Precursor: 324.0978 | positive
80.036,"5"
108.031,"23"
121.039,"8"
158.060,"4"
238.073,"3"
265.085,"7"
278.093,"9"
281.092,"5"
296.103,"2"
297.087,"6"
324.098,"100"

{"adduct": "[M+H]+", "candidate_formulas": "C17H13N3O4 (-0.3 ppm), C9H15ClFN7O3 (-1.1 ppm), C10H18F4NO4P (-1.3 ppm); 30 CHNOPSFCl formulas within 5 ppm", "formula": "C17H13N3O4", "fragments": "278.093 C16H12N3O2+; 158.060 C10H8NO+; 108.031 C5H4N2O+; 80.036 C4H4N2+", "smiles": "c12ccccc1c(NC(=O)c1ccnnc1)ccc2OCC(=O)O", "instrument": "Orbitrap ID-X", "collision_energy": "20% (normalized)"}
